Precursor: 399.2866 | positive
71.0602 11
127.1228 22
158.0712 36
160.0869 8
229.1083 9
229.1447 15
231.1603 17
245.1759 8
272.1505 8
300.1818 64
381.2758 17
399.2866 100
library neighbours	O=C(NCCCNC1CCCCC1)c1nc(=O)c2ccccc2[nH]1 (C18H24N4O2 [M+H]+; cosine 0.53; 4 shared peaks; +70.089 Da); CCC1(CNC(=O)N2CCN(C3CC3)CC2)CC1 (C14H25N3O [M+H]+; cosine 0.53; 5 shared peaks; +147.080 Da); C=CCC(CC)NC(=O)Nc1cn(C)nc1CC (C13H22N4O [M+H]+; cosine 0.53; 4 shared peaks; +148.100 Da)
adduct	[M+H]+
candidate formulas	C22H34N6O (-0.2 ppm), C27H36F2 (+2.0 ppm), C21H39ClN4O (-4.8 ppm); 15 CHNOPSFCl formulas within 5 ppm
formula	C22H34N6O
neutral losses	H2O (water) to 381.2758
smiles	CCN(CC)c1nc(C(=O)N2CCN(CC(C)C)CC2)nc2nc(C)cc(C)c12
name	N,N-DIETHYL-5,7-DIMETHYL-2-[4-(2-METHYLPROPYL)PIPERAZINE-1-CARBONYL]PYRIDO[2,3-D]PYRIMIDIN-4-AMINE
instrument	Orbitrap ID-X, MSn scans merged into one pseudo-MS2
collision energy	stepped or merged NCE 20/40/45/60
